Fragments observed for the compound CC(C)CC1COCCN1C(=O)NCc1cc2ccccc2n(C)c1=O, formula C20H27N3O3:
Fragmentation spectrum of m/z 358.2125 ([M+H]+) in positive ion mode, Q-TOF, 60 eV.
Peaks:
Major (30-100%):
172.076,144.081
Moderate (5-30%):
143.073,103.055
Minor (0-5%):
128.050,117.067,115.055
